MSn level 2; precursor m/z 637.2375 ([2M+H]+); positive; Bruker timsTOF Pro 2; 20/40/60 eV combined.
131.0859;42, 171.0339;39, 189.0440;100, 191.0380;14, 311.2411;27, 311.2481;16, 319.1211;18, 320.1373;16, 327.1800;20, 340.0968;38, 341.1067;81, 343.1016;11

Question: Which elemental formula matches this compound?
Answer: C15H18N4O2S
Question: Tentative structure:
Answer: CS(=O)c1nncn1CC(=O)NC1(c2ccccc2)CCC1
Question: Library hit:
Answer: 2-(3-methanesulfinyl-4H-1,2,4-triazol-4-yl)-N-(1-phenylcyclobutyl)acetamide
